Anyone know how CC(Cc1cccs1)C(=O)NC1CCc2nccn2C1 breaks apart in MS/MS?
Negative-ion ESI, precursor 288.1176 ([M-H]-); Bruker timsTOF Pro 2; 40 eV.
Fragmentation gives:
strong (>30%): 125.0434 [C7H9S-]
medium (5-30%): 96.0461 [C5H6NO-] 109.0107 [C6H5S-] 119.0617 [C7H7N2-] 134.0615
weak (<5%): 80.0372 [C4H4N2-] 134.0756
Ion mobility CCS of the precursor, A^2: 170.8
